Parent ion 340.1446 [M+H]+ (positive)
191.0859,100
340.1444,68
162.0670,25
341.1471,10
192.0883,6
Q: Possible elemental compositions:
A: C14H21N5O3S (+2.4 ppm), C17H17F4N3 (+4.3 ppm), C9H21F4N5O2S (+6.2 ppm); 51 CHNOPSFCl formulas within 10 ppm
Q: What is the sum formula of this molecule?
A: C14H21N5O3S
Q: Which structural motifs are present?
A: tertiary amine; sulfonamide; pyrazole
Q: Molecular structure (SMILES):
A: Cn1cc(-c2cc(CN3CCCN(S(C)(=O)=O)CC3)on2)cn1
Q: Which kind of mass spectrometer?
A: Bruker timsTOF Pro 2
Q: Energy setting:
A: 20 eV
Q: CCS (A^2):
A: 181.4
